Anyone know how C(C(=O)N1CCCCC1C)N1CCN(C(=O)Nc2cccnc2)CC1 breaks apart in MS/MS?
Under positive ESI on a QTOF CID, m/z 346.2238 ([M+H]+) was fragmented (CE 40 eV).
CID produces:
{70.066, 5%} = C4H8N+, {99.092, 100%} = C5H11N2+, {121.040, 74%} = C6H5N2O+, {125.071, 3%} = C6H9N2O+, {219.124, 20%} = C11H15N4O+, {226.190, 9%} = C12H24N3O+
Ion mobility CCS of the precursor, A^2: 189.3
